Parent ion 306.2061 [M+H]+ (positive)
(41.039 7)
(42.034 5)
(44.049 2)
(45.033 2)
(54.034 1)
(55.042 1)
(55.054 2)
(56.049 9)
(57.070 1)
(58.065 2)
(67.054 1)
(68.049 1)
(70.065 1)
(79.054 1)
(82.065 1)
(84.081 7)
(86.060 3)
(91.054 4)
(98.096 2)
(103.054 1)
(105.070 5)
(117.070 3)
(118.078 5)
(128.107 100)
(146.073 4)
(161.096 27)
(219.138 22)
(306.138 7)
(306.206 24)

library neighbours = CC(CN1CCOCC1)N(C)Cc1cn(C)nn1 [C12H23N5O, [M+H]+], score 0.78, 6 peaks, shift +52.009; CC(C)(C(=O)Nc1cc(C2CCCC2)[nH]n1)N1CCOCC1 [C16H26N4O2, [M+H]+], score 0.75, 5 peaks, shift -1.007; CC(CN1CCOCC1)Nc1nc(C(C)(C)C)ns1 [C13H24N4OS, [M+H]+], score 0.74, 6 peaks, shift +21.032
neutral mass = 305.1991
formula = C18H27NO3
fragments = 219.138 C14H19O2+; 161.096 C11H13O+; 128.107 C7H14NO+
name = 1-(morpholin-4-yl)propan-2-yl 4-tert-butylbenzoate
smiles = CC(CN1CCOCC1)OC(=O)c1ccc(C(C)(C)C)cc1
instrument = Orbitrap ID-X, MSn scans merged into one pseudo-MS2
collision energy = stepped or merged NCE 20/30/40/60
